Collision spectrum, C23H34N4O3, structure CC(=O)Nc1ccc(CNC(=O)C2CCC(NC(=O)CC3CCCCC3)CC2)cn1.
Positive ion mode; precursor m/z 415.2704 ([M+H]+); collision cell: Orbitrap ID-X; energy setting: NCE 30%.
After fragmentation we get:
107.0599 Th, 67 <C6H7N2+>
126.0908 Th, 60 <C7H12NO+>
149.0705 Th, 29 <C8H9N2O+>
166.0970 Th, 39 <C8H12N3O+>
273.1709 Th, 12 <C15H21N4O+>
274.1552 Th, 18 <C15H20N3O2+>
291.1817 Th, 100 <C15H23N4O2+>
415.2711 Th, 19 <C23H35N4O3+>
